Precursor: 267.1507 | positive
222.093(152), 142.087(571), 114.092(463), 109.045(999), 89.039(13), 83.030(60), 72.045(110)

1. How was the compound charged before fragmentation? [M+H]+
2. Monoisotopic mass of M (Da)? 266.1431
3. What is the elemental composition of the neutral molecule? C14H19FN2O2
4. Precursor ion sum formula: C14H20FN2O2+
5. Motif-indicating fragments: 109.045 = fluorobenzyl
6. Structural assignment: CN(C)C(=O)CCCC(=O)NCc1ccc(F)cc1
7. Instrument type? Bruker timsTOF Pro 2
8. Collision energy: stepped 20/40/60 eV
9. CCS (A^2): 165.1
